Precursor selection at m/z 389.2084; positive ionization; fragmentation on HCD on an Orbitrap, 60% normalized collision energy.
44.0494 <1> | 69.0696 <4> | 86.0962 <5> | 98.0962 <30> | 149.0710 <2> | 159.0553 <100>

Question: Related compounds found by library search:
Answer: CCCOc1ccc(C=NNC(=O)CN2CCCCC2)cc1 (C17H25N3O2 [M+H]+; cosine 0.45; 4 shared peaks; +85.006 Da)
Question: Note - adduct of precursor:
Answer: [M+H]+
Question: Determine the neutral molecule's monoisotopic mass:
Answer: 388.2012
Question: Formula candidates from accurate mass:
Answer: C22H24N6O (-0.1 ppm), C18H29FN2O6 (+0.4 ppm), C27H26F2 (+2.2 ppm); 41 CHNOPSFCl formulas within 5 ppm
Question: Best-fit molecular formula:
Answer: C22H24N6O
Question: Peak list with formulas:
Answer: 159.0553 C9H7N2O+, 98.0962 C6H12N+, 86.0962 C5H12N+, 69.0696 C5H9+
Question: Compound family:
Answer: Organoheterocyclic compounds / Benzimidazoles
Question: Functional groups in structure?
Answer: amide; tertiary amine; benzene ring; pyrrolidine; imidazole; pyrazole
Question: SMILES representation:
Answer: CC1CCCN1Cc1nc2ccc(NC(=O)c3ccc4c(cnn4C)c3)cc2[nH]1
